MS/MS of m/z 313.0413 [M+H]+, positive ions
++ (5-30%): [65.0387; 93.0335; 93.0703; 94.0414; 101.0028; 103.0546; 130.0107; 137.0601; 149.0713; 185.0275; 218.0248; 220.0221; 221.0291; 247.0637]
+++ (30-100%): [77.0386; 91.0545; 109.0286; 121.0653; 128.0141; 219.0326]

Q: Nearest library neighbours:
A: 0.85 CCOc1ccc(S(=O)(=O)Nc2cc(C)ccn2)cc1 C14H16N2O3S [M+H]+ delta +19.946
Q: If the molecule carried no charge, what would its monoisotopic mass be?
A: 312.0335
Q: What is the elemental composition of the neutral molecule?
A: C13H13ClN2O3S
Q: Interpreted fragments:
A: 121.0653 C8H9O+; 91.0545 C7H7+; 77.0386 C6H5+
Q: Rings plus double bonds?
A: 8
Q: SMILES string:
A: CCOc1ccc(S(=O)(=O)Nc2ccc(Cl)cn2)cc1
Q: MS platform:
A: Bruker timsTOF Pro 2
Q: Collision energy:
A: 40 eV
Q: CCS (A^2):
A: 171.0
